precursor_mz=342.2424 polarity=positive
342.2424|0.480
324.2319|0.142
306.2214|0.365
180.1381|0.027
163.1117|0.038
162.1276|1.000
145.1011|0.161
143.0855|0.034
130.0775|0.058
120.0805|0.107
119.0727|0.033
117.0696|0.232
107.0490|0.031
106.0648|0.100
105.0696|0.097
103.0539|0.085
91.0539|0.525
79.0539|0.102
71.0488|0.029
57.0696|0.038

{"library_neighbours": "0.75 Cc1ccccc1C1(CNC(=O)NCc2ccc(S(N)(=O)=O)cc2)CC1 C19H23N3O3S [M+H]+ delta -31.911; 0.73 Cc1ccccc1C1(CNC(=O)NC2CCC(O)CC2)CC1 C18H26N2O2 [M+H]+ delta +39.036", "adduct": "[M+H]+", "formula": "C22H31NO2", "fragments": "324.2319 C22H30NO+; 306.2214 C22H28N+; 162.1276 C11H16N+; 145.1011 C11H13+; 120.0805 C8H10N+; 117.0696 C9H9+; 91.0539 C7H7+; 79.0539 C6H7+", "neutral_losses": "H2O (water) to 324.2319; H4O2 (two waters) to 306.2214", "smiles": "CCCC(NC(CCC)C(O)c1ccccc1)C(O)c1ccccc1", "instrument": "Orbitrap ID-X", "collision_energy": "NCE 20/30/60 merged"}
